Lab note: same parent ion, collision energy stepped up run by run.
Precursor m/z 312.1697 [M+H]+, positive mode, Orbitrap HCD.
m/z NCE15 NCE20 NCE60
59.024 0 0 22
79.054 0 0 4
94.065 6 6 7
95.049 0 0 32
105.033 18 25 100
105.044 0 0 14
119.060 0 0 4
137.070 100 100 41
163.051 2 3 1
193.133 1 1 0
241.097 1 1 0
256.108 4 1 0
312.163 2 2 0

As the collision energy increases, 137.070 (C7H9N2O+) gives way to 105.033 (C7H5O+) as the dominant ion.
Peak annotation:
137.070 C7H9N2O+; 105.044 C6H5N2+; 105.033 C7H5O+; 59.024 CH3N2O+
Molecular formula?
C18H21N3O2
Connectivity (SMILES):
c1(C(=O)N(NC(=O)Nc2ccccc2)C(C)(C)C)ccccc1
Which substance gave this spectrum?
2-benzoyl-2-tert-butyl-N-phenylhydrazinecarboxamide
